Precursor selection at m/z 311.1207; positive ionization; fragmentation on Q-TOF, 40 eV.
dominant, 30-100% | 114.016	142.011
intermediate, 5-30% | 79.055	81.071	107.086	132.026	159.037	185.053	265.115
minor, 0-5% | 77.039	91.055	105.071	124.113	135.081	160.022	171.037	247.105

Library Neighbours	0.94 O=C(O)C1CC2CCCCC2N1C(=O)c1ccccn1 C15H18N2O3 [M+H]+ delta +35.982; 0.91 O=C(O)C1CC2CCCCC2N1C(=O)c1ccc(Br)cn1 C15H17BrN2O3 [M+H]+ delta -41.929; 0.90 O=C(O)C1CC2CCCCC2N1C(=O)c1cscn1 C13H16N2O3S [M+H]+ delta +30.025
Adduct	[M+H]+
Formula	C15H16F2N2O3
Fragments	185.053 C8H7F2N2O+; 142.011 C6H2F2NO+; 114.016 C5H2F2N+
Smiles	O=C(O)C1CC2CCCCC2N1C(=O)c1ncc(F)cc1F
